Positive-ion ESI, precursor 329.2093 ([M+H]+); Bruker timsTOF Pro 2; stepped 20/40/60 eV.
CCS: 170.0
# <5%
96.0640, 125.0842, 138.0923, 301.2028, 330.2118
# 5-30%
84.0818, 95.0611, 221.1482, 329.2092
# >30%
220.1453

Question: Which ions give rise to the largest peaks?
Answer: 220.1453 C12H18N3O+, 95.0611 C5H7N2+, 84.0818 C5H10N+
Question: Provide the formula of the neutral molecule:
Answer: C17H24N6O
Question: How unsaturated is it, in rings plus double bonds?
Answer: 9
Question: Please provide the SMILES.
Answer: Cn1nccc1CCC(=O)N1CCCC1Cn1cc(C2CC2)nn1
